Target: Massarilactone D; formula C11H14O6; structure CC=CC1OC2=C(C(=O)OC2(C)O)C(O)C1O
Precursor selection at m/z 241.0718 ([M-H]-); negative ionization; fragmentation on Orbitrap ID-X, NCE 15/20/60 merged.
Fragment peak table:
mz: [41.0030, 43.0186, 57.0342, 59.0135, 67.0186, 69.0343, 83.0499, 85.0292, 97.0292, 99.0449, 113.0242, 127.0399, 157.0140, 161.0606, 179.0710, 241.0708]
intensity: [0.11, 0.07, 0.04, 0.07, 0.05, 0.16, 0.30, 0.21, 0.04, 0.25, 1.00, 0.07, 0.17, 0.05, 0.04, 0.14]
label: ["C2HO-", "C2H3O-", "C3H5O-", "C2H3O2-", "C4H3O-", "C4H5O-", "C5H7O-", "C4H5O2-", "C5H5O2-", "C5H7O2-", "C5H5O3-", "C6H7O3-", "C6H5O5-", "C10H9O2-", "C10H11O3-", "C11H13O6-"]
